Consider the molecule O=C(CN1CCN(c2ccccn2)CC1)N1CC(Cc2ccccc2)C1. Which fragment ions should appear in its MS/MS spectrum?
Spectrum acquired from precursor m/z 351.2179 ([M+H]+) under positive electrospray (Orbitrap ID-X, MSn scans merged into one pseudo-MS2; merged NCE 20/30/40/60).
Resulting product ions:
mz, relative abundance [%], Annotation
121.0759, 100, C7H9N2+
176.1183, 51, C10H14N3+
147.0915, 36, C9H11N2+
78.0337, 28, C5H4N+
96.0442, 28, C5H6NO+
351.2179, 21, C21H27N4O+
51.0229, 11, C4H3+
82.0649, 7, C5H8N+
